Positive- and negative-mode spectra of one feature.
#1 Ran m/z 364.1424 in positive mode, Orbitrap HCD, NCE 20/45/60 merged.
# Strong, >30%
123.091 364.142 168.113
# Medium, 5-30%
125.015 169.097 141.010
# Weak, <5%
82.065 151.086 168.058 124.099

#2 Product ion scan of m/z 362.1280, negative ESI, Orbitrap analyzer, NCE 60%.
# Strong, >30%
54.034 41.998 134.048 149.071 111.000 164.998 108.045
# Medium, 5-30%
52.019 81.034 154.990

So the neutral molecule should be 363.1351 from 364.1424 as [M+H]+; 363.1353 from 362.1280 as [M-H]-.
Molecular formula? C18H22ClN3O3. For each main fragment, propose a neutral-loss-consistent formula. from the [M-H]- precursor, 164.998 C8H4ClNO-; 149.071 C8H9N2O-; 111.000 C6H4Cl-; 54.034 C3H4N-; 41.998 CNO-. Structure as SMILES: CCC(NC(=O)Cc1c(C)nn(C)c1C)(C(=O)O)c1ccc(Cl)cc1.
